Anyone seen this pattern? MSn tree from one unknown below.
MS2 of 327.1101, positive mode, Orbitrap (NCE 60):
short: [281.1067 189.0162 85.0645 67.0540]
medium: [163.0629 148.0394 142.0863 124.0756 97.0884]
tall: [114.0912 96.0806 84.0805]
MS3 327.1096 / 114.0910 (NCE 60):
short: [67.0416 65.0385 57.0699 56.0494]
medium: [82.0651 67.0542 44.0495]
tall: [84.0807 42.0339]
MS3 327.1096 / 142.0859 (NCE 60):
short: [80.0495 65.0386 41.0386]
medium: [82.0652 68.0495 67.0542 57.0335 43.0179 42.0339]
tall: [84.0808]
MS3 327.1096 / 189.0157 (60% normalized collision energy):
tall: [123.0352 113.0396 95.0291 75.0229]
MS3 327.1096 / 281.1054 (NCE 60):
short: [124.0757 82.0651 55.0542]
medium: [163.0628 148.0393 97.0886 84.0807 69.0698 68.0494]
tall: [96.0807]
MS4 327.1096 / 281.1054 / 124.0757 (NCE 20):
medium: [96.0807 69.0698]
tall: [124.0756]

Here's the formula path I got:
C15H20ClN2O4+, minus C9H8ClNO3 gives C6H12NO+
C15H20ClN2O4+, minus C8H8ClNO2 gives C7H12NO2+
C15H20ClN2O4+, minus CH2O2 gives C14H18ClN2O2+, minus C7H8ClNO gives C7H10NO+
Adduct: [M+H]+
Formula: C15H19ClN2O4
Smiles: COc1ccc(NC(=O)CN2CCCC2(C)C(=O)O)cc1Cl
